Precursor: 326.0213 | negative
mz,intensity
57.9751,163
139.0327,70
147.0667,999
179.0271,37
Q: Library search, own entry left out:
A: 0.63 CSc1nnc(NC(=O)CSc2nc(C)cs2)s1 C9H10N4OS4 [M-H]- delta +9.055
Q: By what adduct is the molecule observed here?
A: [M-H]-
Q: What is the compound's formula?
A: C11H13N5OS3
Q: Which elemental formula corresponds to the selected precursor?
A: C11H12N5OS3-
Q: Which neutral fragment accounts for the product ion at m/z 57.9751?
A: C10H12N4OS2
Q: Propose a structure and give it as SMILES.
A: CSc1nnc(NC(=O)CSc2nc(C)cc(C)n2)s1
Q: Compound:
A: 2-[(4,6-dimethylpyrimidin-2-yl)sulfanyl]-N-[5-(methylsulfanyl)-1,3,4-thiadiazol-2-yl]acetamide
Q: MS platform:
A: Orbitrap ID-X
Q: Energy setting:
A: NCE 60%
